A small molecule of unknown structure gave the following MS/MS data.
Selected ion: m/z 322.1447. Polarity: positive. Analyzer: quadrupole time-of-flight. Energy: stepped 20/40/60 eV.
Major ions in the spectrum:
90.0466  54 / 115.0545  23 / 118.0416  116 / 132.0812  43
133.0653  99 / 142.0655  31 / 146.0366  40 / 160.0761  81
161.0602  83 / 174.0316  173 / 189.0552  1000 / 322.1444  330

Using [M+H]+, the arithmetic 322.1447 - 1.0073 gives 321.1374 Da for M.
Within 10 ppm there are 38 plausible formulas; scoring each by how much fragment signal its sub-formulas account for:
C17H20FNO4 -0.7 ppm, 100%
C11H21FN5O3P +2.6 ppm, 92%
C20H19NO3 +2.9 ppm, 100%
C17H23NO3S -7.6 ppm, 100%
Equal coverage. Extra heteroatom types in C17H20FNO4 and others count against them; C20H19NO3 stands (+2.9 ppm, RDBE 12).
Product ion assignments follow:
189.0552 C11H9O3+, loss of C9H11N
161.0602 C10H9O2+, loss of C10H11NO
160.0761 C10H10NO+, loss of C10H10O2
133.0653 C9H9O+, loss of C11H11NO2
132.0812 C9H10N+, loss of C11H10O3
118.0416 C8H6O+, loss of C12H14NO2
90.0466 C7H6+, loss of C13H14NO3
Pieces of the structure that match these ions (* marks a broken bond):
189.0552 *C(=O)c1c(C)oc2ccc(OC)cc12
161.0602 *c1c(C)oc2ccc(OC)cc12
160.0761 *C(=O)N1c2ccccc2CC1C
133.0653 *c1ccc2oc(C)c(*)c2c1
Our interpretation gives 1-(5-methoxy-2-methyl-1-benzofuran-3-carbonyl)-2-methyl-2,3-dihydro-1H-indole (C20H19NO3): COc1ccc2oc(C)c(C(=O)N3c4ccccc4CC3C)c2c1
